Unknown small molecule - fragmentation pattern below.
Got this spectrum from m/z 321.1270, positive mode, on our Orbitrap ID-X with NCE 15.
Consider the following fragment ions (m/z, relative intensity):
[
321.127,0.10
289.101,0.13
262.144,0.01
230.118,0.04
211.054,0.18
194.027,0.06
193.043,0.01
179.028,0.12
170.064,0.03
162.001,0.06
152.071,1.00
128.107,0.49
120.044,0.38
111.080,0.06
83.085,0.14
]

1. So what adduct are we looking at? [M+H]+
2. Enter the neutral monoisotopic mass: 320.1195
3. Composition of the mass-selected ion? C16H21N2O3S+
4. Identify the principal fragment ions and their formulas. 211.054 C9H11N2O2S+, 152.071 C8H10NO2+, 128.107 C7H14NO+, 120.044 C7H6NO+, 83.085 C6H11+
5. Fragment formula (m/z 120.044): C7H6NO+
6. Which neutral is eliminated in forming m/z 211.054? C7H10O
7. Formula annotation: C16H20N2O3S
8. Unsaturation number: 8
9. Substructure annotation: ester, amide, methoxy, aniline nitrogen, benzene ring
10. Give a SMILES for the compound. COC(=O)c1ccccc1NC(=S)NC(=O)C1CCCCC1
